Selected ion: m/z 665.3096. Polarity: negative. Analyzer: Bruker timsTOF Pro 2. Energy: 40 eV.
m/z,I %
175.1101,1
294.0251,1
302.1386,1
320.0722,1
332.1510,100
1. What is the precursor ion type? [2M-H]-
2. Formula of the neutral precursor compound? C18H23NO5
3. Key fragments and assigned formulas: 332.1510 C18H22NO5-
4. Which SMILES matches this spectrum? COc1cccc(C2(C(=O)N3CCOC(C(=O)O)C3)CCCC2)c1
